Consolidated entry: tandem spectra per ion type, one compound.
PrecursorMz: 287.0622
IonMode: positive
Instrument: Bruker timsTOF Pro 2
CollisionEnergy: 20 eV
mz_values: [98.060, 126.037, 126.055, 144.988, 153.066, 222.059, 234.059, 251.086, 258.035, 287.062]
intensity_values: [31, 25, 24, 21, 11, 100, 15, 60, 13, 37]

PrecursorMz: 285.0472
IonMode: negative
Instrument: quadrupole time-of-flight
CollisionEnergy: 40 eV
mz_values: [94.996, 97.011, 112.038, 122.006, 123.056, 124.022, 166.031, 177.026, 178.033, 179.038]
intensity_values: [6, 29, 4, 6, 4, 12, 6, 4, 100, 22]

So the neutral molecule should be 286.0549 from 287.0622 as [M+H]+, 286.0545 from 285.0472 as [M-H]-.
1. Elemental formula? C12H15ClN2O2S
2. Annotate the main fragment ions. from the [M-H]- precursor, 178.033 C9H8NOS-; 124.022 C6H6NS-; 122.006 C6H4NS-; 97.011 C5H5S-; 94.996 C5H3S-
3. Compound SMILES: O=C1CCC(C(=O)NCCc2ccc(Cl)s2)CN1
